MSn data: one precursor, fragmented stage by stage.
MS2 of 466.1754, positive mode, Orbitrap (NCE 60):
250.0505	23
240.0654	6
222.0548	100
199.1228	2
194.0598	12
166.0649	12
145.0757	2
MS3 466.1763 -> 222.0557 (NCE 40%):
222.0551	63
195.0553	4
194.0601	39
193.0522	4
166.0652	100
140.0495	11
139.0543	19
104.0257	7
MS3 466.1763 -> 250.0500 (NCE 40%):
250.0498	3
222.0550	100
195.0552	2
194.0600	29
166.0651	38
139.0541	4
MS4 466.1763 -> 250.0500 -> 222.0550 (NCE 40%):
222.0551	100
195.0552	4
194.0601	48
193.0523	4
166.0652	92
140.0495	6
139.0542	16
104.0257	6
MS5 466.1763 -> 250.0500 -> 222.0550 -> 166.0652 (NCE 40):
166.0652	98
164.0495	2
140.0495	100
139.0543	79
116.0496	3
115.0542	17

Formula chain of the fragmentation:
C28H24N3O4+ -(C14H16N2O2)-> C14H8NO2+
C28H24N3O4+ -(C13H16N2O)-> C15H8NO3+ -(CO)-> C14H8NO2+ -(C2O2)-> C12H8N+
Adduct	[M+H]+
Formula	C28H23N3O4
Smiles	O=C1Nc2ccccc2C1C1CCN(C(=O)c2cccc(N3C(=O)c4ccccc4C3=O)c2)CC1
